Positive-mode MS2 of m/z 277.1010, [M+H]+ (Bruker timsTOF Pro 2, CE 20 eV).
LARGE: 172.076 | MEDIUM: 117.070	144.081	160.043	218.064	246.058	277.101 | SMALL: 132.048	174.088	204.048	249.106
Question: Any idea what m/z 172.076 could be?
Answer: C11H10NO+
Question: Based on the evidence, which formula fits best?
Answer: C14H16N2O2S
Question: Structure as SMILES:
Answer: Cc1ccc(-c2nc(CSCC(=O)NC)co2)cc1
